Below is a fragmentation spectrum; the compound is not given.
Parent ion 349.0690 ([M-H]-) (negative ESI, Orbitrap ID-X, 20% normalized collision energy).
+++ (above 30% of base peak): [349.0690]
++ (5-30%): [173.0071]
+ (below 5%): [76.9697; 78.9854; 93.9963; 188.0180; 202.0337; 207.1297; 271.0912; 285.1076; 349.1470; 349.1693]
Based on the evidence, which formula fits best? C13H19FN2O4S2. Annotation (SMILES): Cc1ccc(S(=O)(=O)N2CCCC(NS(C)(=O)=O)C2)cc1F.
